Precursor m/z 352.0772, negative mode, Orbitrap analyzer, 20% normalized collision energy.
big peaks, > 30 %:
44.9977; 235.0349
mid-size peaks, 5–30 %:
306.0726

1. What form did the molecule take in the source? [M+HCOO]-
2. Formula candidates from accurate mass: C14H14FN3O2S (-0.3 ppm), C8H13F4N3O5 (-0.4 ppm), C12H16F2NO4P (+1.6 ppm), C14H11F6N (-1.9 ppm); 26 CHNOPSFCl formulas within 5 ppm
3. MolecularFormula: C14H14FN3O2S
4. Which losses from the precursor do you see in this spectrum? CH2O2 (formic acid from the adduct) to 306.0726
5. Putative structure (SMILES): CCNC(=O)c1nc(C(=O)NCc2ccccc2F)cs1
